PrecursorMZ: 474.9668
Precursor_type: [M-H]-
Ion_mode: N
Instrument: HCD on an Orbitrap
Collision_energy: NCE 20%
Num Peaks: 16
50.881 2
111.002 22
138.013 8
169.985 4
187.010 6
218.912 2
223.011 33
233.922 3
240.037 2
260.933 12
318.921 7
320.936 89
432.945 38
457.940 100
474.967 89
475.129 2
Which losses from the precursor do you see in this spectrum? H3N (ammonia) to 457.940. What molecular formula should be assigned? C14H17BrN6O2S3. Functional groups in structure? sulfonamide, guanidine, thioether, benzene ring, thiazole, aryl bromide. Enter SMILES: NC(N)=Nc1nc(CSCCN=CNS(=O)(=O)c2ccc(Br)cc2)cs1. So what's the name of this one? Ebrotidine.
